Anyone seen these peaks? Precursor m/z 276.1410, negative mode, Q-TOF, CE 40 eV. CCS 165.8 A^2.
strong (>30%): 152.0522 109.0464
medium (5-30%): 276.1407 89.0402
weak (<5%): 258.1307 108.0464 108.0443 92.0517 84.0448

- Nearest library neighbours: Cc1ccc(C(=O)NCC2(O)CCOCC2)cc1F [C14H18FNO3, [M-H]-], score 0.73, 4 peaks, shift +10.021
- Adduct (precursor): [M-H]-
- What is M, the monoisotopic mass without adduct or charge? 277.1478
- Best-fit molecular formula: C16H20FNO2
- What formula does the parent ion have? C16H19FNO2-
- Please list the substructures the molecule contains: amide, alcohol, benzene ring, aryl fluoride
- Putative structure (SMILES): Cc1cc(F)ccc1C(=O)NC1C2CCC(C2)C1CO
- Name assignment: 4-fluoro-N-[3-(hydroxymethyl)bicyclo[2.2.1]heptan-2-yl]-2-methylbenzamide
